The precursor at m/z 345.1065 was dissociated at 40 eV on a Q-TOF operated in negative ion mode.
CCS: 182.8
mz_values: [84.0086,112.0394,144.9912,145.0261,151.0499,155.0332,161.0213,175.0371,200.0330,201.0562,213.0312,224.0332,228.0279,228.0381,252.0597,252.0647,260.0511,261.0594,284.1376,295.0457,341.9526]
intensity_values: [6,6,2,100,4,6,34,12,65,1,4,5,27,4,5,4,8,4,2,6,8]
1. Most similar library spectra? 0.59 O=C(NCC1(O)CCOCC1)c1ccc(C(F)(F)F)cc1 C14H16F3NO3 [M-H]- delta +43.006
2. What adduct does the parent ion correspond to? [M-H]-
3. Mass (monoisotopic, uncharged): 346.1140
4. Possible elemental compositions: C15H17F3N2O4 (-0.8 ppm), C23H19ClO (+3.9 ppm), C15H18ClF3N4 (-9.9 ppm); 88 CHNOPSFCl formulas within 10 ppm
5. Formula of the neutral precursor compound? C15H17F3N2O4
6. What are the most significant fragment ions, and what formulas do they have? 295.0457 C14H8F3NO3-, 252.0597 C13H10F2O3-, 228.0279 C10H5F3NO2-, 224.0332 C11H5F3NO-, 200.0330 C9H5F3NO-, 175.0371 C8H6F3O-, 112.0394 C5H6NO2-, 84.0086 C3H2NO2-
7. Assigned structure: COc1cc(C(F)(F)F)ccc1C(=O)N1CC(O)C(CC(N)=O)C1
